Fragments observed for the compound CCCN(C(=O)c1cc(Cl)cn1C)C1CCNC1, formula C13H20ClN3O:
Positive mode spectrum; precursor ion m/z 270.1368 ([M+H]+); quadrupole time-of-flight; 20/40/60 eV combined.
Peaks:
w [≤ 5 %]: 79.042; 242.106
m [5–30 %]: 78.035; 87.000; 114.011; 127.087; 155.118
s [> 30 %]: 142.006; 270.137
CCS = 166.1
